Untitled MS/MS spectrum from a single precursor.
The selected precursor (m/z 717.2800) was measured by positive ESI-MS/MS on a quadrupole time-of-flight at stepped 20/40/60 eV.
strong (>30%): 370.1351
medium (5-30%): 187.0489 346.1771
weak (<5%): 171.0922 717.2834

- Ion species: [2M+Na]+
- State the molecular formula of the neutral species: C15H20F3N3O3
- Degree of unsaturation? 6
- Best-matching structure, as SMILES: CCC1(C(F)(F)F)CN(C(=O)Nc2nc(C)ccc2OC)CCO1
